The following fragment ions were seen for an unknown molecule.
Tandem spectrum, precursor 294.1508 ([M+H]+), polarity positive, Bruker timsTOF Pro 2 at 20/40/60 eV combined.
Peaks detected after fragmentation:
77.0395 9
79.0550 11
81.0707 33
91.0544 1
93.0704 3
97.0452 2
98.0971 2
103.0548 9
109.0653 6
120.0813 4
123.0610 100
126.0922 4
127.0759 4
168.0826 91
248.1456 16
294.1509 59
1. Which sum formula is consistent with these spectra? C16H20FNO3
2. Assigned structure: Cc1ccc(F)c(CC(=O)NC2CCC(C(=O)O)CC2)c1
